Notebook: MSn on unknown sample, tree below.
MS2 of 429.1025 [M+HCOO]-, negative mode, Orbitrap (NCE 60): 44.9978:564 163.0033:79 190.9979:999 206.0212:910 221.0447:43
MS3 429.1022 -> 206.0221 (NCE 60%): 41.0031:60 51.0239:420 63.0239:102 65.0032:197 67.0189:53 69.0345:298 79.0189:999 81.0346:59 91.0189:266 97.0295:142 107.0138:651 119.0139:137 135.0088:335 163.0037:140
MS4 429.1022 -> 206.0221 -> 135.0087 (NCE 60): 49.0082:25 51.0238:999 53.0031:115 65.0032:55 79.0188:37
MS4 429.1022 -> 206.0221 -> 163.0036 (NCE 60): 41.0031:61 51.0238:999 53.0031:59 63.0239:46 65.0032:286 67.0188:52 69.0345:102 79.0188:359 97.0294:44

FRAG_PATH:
C18H21O12- -(C8H15O7)-> C10H6O5- -(C2H3O)-> C8H3O4-
formula	C17H20O10
np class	Shikimates and Phenylpropanoids > Coumarins
smiles	COc1cc2ccc(=O)oc2c(OC)c1OC1OC(CO)C(O)C(O)C1O
name	Calycanthoside
reported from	Eleutherococcus senticosus, Salsola laricifolia, Artemisia minor
